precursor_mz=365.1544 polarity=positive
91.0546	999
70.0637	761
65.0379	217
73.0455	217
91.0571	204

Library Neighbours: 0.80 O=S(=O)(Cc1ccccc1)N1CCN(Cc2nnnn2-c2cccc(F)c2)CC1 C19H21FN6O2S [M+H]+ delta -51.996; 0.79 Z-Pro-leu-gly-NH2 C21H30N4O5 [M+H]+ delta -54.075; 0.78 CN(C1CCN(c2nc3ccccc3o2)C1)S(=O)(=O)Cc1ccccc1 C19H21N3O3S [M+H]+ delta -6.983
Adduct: [M+H]+
Neutral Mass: 364.1457
Formula: C18H24N2O4S
Fragments: 91.0546 C7H7+, 70.0637 C4H8N+, 65.0379 C5H5+
Rdbe: 8
Smiles: O=C(Cc1ccccc1)N1CCCC1C(=O)N(C)C1CCS(=O)(=O)C1
Instrument: Bruker timsTOF Pro 2
Collision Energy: 40 eV
Ccs: 178.0
